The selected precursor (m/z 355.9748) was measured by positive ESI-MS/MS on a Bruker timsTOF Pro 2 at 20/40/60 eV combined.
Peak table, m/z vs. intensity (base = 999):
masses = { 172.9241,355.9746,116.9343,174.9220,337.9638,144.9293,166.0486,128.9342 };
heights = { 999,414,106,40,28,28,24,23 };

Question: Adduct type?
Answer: [M+H]+
Question: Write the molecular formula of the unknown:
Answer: C11H9BrF3NO4
Question: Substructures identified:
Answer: carboxylic acid, amide, pyrrolidine, furan, trifluoromethyl, aryl bromide
Question: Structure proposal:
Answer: O=C(O)C1CN(C(=O)c2occc2Br)CC1C(F)(F)F
